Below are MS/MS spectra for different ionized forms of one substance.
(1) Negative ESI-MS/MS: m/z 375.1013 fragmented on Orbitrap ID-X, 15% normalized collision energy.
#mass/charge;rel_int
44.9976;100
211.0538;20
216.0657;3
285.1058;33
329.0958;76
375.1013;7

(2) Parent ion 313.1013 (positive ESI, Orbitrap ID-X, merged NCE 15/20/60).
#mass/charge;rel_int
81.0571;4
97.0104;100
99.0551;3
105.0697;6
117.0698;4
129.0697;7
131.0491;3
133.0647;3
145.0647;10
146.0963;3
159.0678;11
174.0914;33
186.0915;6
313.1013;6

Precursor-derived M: 330.1031 from 375.1013 as [M+HCOO]-; 330.1046 from 313.1013 as [M+H-H2O]+.
Question: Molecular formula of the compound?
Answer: C17H18N2O3S
Question: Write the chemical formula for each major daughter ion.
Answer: from the [M+H-H2O]+ precursor, 174.0914 C11H12NO+, 159.0678 C10H9NO+, 145.0647 C10H9O+, 129.0697 C10H9+, 97.0104 C5H5S+
Question: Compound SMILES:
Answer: CC(O)(CNC(=O)NCc1cccs1)c1cc2ccccc2o1
